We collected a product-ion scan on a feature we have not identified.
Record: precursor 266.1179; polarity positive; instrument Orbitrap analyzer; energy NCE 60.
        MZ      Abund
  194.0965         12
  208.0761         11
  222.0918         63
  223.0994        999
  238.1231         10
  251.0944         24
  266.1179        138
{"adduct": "[M+H]+", "formula": "C17H15NO2", "smiles": "COc1ccc2c(-c3ccc(O)c(C)c3)ccnc2c1"}
